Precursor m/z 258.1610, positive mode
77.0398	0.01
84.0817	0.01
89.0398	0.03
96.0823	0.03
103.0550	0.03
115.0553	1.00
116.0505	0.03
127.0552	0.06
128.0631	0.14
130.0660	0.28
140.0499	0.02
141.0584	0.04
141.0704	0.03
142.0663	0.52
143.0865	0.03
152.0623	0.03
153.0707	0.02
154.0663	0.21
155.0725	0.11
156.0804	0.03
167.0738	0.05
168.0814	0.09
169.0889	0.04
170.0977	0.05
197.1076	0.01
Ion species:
[M+H]+
Possible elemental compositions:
C15H19N3O (+3.5 ppm), C9H21F2N3O3 (-5.3 ppm), C10H19F4N3 (+8.6 ppm), C8H16FN9 (+9.5 ppm); 9 CHNOPSFCl formulas within 10 ppm
Top-ranked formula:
C15H19N3O
Which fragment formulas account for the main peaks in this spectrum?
168.0814 C12H10N+; 155.0725 C11H9N+; 154.0663 C11H8N+; 142.0663 C10H8N+; 130.0660 C9H8N+; 128.0631 C10H8+; 127.0552 C10H7+; 115.0553 C9H7+
Identify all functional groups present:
amide, tertiary amine, benzene ring, indole, piperidine
Which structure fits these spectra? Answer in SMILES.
NC(=O)CN1CCC(c2c[nH]c3ccccc23)CC1
MS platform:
Bruker timsTOF Pro 2
Energy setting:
60 eV
Collision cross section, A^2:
166.4
